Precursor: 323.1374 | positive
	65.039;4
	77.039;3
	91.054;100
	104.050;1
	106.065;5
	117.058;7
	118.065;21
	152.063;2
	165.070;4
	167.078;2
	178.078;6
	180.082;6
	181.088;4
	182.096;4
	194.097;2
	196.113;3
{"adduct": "[M+H]+", "formula": "C17H17F3N2O", "fragments": "118.065 C8H8N+, 117.058 C8H7N+, 91.054 C7H7+", "rdbe": "9", "groups": "amide, aniline nitrogen, benzene ring, trifluoromethyl", "smiles": "O=C(CNc1ccccc1Cc1ccccc1)NCC(F)(F)F", "instrument": "Bruker timsTOF Pro 2", "collision_energy": "60 eV", "ccs": "171.3"}
